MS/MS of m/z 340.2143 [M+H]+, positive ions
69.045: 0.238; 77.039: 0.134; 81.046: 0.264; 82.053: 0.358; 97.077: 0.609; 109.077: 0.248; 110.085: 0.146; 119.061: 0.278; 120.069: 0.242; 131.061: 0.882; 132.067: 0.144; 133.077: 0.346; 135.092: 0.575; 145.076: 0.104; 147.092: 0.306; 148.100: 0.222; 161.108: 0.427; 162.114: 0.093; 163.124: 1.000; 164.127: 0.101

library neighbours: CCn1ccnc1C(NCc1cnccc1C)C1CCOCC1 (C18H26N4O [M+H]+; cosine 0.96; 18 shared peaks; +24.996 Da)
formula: C19H25N5O
fragments: 163.124 C10H15N2+, 131.061 C8H7N2+, 97.077 C5H9N2+
smiles: CCn1ccnc1C(NCc1ccc2cn[nH]c2c1)C1CCOCC1
instrument: Bruker timsTOF Pro 2
collision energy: 60 eV
ccs: 181.5
